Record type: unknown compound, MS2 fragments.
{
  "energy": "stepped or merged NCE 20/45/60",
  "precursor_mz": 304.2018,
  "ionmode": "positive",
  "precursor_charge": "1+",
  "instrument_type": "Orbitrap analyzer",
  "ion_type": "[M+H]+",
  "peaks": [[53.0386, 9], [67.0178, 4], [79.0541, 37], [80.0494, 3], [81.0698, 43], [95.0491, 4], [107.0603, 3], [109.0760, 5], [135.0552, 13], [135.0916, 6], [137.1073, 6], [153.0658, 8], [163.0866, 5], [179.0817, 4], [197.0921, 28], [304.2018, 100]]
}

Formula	C17H25N3O2
Smiles	C1CC1C=CCNC(=O)c1c2c(nn1CC)C(C)OC(C)C2
